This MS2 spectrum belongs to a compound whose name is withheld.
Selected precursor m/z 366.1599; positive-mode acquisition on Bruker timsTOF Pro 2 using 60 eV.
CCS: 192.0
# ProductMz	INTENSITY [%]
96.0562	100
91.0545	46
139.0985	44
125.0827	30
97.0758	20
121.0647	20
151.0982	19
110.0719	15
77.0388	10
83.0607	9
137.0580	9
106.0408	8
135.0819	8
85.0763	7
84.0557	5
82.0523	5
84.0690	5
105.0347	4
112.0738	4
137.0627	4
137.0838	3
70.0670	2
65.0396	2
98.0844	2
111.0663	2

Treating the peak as [M+H]+ leaves a neutral of 366.1599 - 1.0073 = 365.1526 Da.
Filtering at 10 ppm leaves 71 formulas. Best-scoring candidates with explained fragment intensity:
C16H20F5N3O -0.1 ppm, 100%
C14H17F2N9O +0.6 ppm, 100%
C16H23N5O3S +1.3 ppm, 100%
C16H21ClFN7 -1.3 ppm, 100%
C11H18F3N9O2 -2.6 ppm, 100%
Tie-break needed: C16H23N5O3S = C16H20F5N3O on fragment coverage. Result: C16H23N5O3S (+1.3 ppm, RDBE 8).
The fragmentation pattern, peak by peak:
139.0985 C6H11N4+, loss of C10H13NO3S
125.0827 C5H9N4+, loss of C11H15NO3S
97.0758 C5H9N2+, loss of C11H15N3O3S
96.0562 C4H6N3+, loss of C12H18N2O3S
91.0545 C7H7+, loss of C9H17N5O3S
Which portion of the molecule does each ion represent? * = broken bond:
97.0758 *CN1CCN(*)CC1
96.0562 *Cc1n[nH]c(C)n1
91.0545 *c1ccc(*)c(C)c1
So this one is 1-(4-methoxy-3-methylbenzenesulfonyl)-4-[(5-methyl-1H-1,2,4-triazol-3-yl)methyl]piperazine, C16H23N5O3S, with SMILES c1cc(OC)c(C)cc1S(=O)(=O)N1CCN(Cc2n[nH]c(C)n2)CC1.
